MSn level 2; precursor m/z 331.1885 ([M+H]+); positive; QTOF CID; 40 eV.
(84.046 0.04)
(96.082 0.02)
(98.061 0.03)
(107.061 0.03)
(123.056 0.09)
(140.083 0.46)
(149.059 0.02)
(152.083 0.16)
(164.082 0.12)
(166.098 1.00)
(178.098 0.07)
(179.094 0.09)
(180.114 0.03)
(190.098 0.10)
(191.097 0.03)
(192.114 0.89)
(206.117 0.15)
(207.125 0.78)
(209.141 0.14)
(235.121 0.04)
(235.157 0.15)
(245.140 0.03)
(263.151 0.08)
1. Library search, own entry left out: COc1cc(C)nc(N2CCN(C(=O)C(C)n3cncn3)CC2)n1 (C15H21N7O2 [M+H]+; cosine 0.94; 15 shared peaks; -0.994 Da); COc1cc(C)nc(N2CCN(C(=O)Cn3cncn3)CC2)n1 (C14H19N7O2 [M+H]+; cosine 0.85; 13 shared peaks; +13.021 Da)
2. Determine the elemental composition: C16H22N6O2
3. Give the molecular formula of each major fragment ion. 235.157 C12H19N4O+; 209.141 C10H17N4O+; 207.125 C10H15N4O+; 192.114 C10H14N3O+; 166.098 C8H12N3O+; 164.082 C8H10N3O+; 152.083 C7H10N3O+; 140.083 C6H10N3O+
4. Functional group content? amide; methoxy; piperazine; imidazole; pyrimidine
5. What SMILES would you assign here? COc1cc(C)nc(N2CCN(C(=O)C(C)n3ccnc3)CC2)n1
6. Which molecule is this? 2-(1H-imidazol-1-yl)-1-[4-(4-methoxy-6-methylpyrimidin-2-yl)piperazin-1-yl]propan-1-one
